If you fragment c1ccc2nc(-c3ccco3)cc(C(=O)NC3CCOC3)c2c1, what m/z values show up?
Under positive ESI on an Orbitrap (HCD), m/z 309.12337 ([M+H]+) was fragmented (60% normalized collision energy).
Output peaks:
168.08080/100 C12H10N+
167.07297/88 C12H9N+
195.06787/68 C13H9NO+
239.08157/37 C14H11N2O2+
211.08664/23 C13H11N2O+
196.07564/22 C13H10NO+
209.08362/20 C14H11NO+
166.06518/15 C12H8N+
194.06002/14 C13H8NO+
212.07060/9 C13H10NO2+
227.05784/8
184.07564/6
128.04941/6 C9H6N+
210.09145/6 C14H12NO+
235.08673/5 C15H11N2O+
263.08172/4 C16H11N2O2+
182.09664/4
180.08071/4 C13H10N+
156.08049/3
181.08856/3
